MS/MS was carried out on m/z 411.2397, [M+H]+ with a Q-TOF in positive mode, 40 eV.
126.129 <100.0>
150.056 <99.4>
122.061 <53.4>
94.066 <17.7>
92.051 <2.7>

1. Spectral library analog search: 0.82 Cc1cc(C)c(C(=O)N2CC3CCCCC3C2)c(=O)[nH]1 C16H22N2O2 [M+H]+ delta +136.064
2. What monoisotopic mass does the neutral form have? 410.2318
3. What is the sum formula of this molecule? C23H30N4O3
4. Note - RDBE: 11
5. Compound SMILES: Cc1ccn(CC(=O)Nc2ccc(NC(=O)CN3CCCCCCC3)cc2)c(=O)c1
6. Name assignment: N-{4-[2-(azocan-1-yl)acetamido]phenyl}-2-(4-methyl-2-oxo-1,2-dihydropyridin-1-yl)acetamide
